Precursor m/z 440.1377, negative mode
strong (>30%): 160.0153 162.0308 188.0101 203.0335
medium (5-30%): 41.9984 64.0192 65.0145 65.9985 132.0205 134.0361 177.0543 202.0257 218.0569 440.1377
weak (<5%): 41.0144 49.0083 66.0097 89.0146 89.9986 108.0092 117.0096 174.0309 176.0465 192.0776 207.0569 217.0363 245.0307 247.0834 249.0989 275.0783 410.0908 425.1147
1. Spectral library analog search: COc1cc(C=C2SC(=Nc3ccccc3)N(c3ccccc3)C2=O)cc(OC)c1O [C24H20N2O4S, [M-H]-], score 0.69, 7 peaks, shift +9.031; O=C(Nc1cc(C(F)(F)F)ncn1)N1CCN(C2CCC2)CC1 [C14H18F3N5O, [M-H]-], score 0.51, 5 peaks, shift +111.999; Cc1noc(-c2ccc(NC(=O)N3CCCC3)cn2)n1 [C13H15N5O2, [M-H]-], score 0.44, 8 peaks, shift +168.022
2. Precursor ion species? [M-H]-
3. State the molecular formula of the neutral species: C21H20FN5O5
4. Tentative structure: COc1cc2nc(NC(=O)CN3C(=O)NC(C)(c4ccc(F)cc4)C3=O)[nH]c2cc1OC
5. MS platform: Orbitrap ID-X, MSn scans merged into one pseudo-MS2
6. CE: stepped or merged NCE 20/30/40/60
